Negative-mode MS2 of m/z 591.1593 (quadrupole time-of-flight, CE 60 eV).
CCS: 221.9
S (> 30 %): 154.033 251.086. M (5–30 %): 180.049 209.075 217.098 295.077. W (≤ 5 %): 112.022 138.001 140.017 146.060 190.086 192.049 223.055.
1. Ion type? [2M-H]-
2. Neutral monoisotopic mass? 296.0831
3. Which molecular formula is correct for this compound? C13H16N2O4S
4. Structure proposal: c1(C(=O)N2CCCC2C(=O)O)ccc(CNC(C)=O)s1
